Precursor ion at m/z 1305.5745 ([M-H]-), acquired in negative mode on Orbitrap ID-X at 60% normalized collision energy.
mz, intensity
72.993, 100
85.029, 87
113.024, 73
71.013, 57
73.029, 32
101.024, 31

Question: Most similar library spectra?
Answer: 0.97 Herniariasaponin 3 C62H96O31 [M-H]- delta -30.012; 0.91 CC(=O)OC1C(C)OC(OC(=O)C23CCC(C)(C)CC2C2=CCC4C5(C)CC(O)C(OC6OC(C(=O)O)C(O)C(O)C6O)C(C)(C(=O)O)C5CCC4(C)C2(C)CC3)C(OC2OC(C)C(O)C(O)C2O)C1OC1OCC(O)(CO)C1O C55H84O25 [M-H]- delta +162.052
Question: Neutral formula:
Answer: C61H94O30
Question: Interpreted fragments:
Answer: 113.024 C5H5O3-, 101.024 C4H5O3-, 85.029 C4H5O2-, 73.029 C3H5O2-, 72.993 C2HO3-, 71.013 C3H3O2-
Question: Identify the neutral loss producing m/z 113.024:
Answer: C56H88O27
Question: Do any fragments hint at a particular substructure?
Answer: 113.024 = hexuronic-acid or hexose ring fragment
Question: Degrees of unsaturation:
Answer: 15
Question: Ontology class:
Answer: Prenol lipids / Terpene glycosides
Question: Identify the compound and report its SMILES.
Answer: CC(=O)OC1C(C)OC(OC(=O)C23CCC(C)(C)CC2C2=CCC4C5(C)CC(O)C(OC6OC(C(=O)O)C(O)C(O)C6O)C(C)(C(=O)O)C5CCC4(C)C2(C)CC3)C(OC2OC(C)C(O)C(OC3OC(CO)C(O)C(O)C3O)C2O)C1OC1OCC(O)(CO)C1O
Question: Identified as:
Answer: Herniariasaponin 7
